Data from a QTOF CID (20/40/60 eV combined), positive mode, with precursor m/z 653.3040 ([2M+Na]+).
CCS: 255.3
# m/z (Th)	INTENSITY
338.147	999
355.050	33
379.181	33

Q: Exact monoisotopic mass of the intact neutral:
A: 315.1583
Q: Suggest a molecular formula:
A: C17H21N3O3
Q: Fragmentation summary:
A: 338.147 C17H21N3NaO3+
